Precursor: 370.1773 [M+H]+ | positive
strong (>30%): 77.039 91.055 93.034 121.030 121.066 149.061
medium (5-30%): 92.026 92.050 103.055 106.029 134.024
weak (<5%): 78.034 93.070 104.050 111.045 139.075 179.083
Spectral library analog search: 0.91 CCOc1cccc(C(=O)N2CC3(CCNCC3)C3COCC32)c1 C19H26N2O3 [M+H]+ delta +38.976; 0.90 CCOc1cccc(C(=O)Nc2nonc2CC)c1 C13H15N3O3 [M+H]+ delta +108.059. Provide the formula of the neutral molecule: C20H23N3O4. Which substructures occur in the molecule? amide; benzene ring; pyrrolidine. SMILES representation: CCOc1cccc(C(=O)N2CC3CC2C3c2ocnc2C(=O)N(C)C)c1. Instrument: Bruker timsTOF Pro 2. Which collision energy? 60 eV. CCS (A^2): 186.7.
